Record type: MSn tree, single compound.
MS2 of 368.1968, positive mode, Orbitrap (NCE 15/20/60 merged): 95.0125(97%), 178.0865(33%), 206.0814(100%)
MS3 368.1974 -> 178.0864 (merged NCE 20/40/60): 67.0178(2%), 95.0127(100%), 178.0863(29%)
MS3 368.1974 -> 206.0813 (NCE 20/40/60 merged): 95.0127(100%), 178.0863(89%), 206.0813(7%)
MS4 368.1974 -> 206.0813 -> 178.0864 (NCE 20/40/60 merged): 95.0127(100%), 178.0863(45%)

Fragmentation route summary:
C21H26N3O3+ -(C11H14N2O)-> C10H12NO2+
C21H26N3O3+ -(C10H14N2)-> C11H12NO3+ -(CO)-> C10H12NO2+
1. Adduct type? [M+H]+
2. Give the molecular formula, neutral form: C21H25N3O3
3. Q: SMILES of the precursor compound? CN1CCN(C(=O)C2CCCCN2C(=O)c2ccco2)Cc2ccccc21
